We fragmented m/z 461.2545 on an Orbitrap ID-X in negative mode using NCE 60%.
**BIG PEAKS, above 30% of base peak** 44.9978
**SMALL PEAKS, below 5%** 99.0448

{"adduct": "[M+HCOO]-", "candidate_formulas": "C25H36O5 (+0.1 ppm), C23H38F2O2S (+0.6 ppm), C18H33F5N4O (-2.8 ppm), C15H37FN6O4S (-4.3 ppm); 31 CHNOPSFCl formulas within 5 ppm", "formula": "C25H36O5", "fragments": "44.9978 CHO2-", "name": "vibsanin B", "smiles": "CC(C)=CCCC1(C)C=CC(OC(=O)C=C(C)C)C(C)(O)C=CC(=O)C(CO)=CC1", "main_genus": "Viburnum"}
